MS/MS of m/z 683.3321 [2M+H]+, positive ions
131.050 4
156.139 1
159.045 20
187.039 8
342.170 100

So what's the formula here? C20H23NO4
Which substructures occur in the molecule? amide; benzene ring; piperidine
Which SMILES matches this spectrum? C1COCC1C1CCN(C(=O)c2oc(=O)c3ccccc3c2C)CC1
Library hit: 4-methyl-3-[4-(oxolan-3-yl)piperidine-1-carbonyl]-1H-isochromen-1-one
Instrument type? Bruker timsTOF Pro 2
CE: stepped 20/40/60 eV
CCS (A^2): 261.3
